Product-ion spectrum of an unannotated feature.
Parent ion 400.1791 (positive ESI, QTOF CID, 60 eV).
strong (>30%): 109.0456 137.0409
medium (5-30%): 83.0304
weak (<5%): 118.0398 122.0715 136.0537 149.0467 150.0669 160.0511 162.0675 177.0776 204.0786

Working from [M+H]+: M = 400.1791 - 1.0073 = 399.1718 Da.
formula_candidates=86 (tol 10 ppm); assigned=C20H22FN5O3; error=+2.9 ppm; rdbe=12
Taking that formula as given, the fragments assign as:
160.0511 C8H6N3O+, loss of C12H17FN2O2
137.0409 C8H6FO+, loss of C12H17N5O2
109.0456 C7H6F+, loss of C13H17N5O3; fluorobenzyl
Bond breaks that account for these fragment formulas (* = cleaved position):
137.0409 *C(=O)c1cccc(F)c1C
109.0456 *c1cccc(F)c1C
The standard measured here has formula C20H22FN5O3 and structure Cc1c(F)cccc1C(=O)NC(C)C1CN(c2ncnc3onc(C)c23)CCO1.
